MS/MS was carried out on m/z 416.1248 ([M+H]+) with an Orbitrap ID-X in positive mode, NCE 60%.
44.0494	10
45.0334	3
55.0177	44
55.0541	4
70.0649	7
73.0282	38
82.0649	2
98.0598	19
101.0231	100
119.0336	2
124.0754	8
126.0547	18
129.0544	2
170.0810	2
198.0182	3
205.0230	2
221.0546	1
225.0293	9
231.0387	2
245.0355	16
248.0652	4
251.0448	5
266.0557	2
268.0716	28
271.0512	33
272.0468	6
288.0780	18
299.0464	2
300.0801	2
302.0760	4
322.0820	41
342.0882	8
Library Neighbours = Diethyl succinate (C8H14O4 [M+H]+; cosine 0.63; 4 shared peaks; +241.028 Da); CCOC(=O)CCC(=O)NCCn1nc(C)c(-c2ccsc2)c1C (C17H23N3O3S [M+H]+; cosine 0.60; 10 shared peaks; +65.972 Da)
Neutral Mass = 415.1177
Formula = C18H20F3N3O3S
Fragments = 322.0820 C15H14F2N3OS+, 271.0512 C12H10F3N2S+, 245.0355 C10H8F3N2S+, 126.0547 C6H8NO2+, 98.0598 C5H8NO+, 73.0282 C3H5O2+, 55.0177 C3H3O+, 44.0494 C2H6N+
Groups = ester; amide; benzene ring; piperazine; thiazole; trifluoromethyl
Smiles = N1(c2nc3c(C(F)(F)F)cccc3s2)CCN(C(=O)CCC(=O)OCC)CC1
